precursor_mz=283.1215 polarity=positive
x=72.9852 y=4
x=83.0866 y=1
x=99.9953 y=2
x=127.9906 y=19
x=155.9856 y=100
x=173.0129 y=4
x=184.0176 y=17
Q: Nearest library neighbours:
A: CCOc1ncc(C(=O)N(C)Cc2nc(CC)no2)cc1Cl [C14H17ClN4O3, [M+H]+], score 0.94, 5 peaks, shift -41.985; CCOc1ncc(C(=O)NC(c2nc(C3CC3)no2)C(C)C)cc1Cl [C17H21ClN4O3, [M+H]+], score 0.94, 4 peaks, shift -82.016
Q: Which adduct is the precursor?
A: [M+H-H2O]+
Q: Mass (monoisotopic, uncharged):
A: 300.1241
Q: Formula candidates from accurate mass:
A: C13H13FN8 (+0.2 ppm), C9H18F2N4O5 (+0.9 ppm), C14H21ClN2O3 (+2.4 ppm), C12H17FN4O4 (+4.7 ppm), C9H19ClF2N6O (-9.7 ppm); 36 CHNOPSFCl formulas within 10 ppm
Q: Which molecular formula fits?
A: C14H21ClN2O3
Q: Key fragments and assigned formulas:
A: 173.0129 C6H6ClN2O2+, 155.9856 C6H3ClNO2+, 127.9906 C5H3ClNO+
Q: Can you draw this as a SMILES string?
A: CCOc1ncc(C(=O)NCC(C)(O)C(C)C)cc1Cl
Q: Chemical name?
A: 5-chloro-6-ethoxy-N-(2-hydroxy-2,3-dimethylbutyl)pyridine-3-carboxamide
Q: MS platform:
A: Bruker timsTOF Pro 2
Q: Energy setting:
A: 40 eV
Q: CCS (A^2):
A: 171.7
